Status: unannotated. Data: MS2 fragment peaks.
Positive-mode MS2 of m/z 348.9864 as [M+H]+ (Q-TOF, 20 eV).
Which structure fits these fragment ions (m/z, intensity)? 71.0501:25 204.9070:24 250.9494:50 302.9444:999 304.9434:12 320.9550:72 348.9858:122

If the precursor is [M+H]+, then M = 348.9864 - 1.0073 = 347.9791 Da.
The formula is C11H13BrN2O4S (+3.4 ppm, RDBE 6).
Going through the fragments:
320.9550 C9H10BrN2O4S+, loss of ethylene (C2H4)
302.9444 C9H8BrN2O3S+, loss of ethanol (C2H6O)
250.9494 C6H8BrN2O2S+, loss of C5H6O2
Product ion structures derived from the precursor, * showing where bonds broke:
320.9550 *OC(=O)c1nc(NC(=O)C2CCCO2)sc1Br
302.9444 *C(=O)c1nc(NC(=O)C2CCCO2)sc1Br
250.9494 *Nc1nc(C(=O)OCC)c(Br)s1
Hence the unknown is O=C(Nc1nc(C(=O)OCC)c(Br)s1)C1CCCO1, corresponding to C11H13BrN2O4S.
